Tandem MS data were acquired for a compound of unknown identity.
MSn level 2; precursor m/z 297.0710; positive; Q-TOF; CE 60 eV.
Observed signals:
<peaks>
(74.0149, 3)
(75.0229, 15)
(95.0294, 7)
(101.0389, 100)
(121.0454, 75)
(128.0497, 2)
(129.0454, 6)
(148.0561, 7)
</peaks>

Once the [M+H]+ adduct is accounted for, M = 297.0710 - 1.0073 = 296.0637 Da.
Mass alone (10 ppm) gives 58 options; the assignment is C13H13FN2O3S, error +2.1 ppm, RDBE 8.
Key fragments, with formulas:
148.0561 C9H7FN+, loss of C4H7NO3S
95.0294 C6H4F+, loss of C7H10N2O3S
75.0229 C6H3+, loss of C7H11FN2O3S
Pieces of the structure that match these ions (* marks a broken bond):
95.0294 *c1cccc(F)c1
75.0229 *c1cccc(*)c1
What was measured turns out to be O=S1(=O)CCCN1Cc1coc(-c2cccc(F)c2)n1, i.e. C13H13FN2O3S.
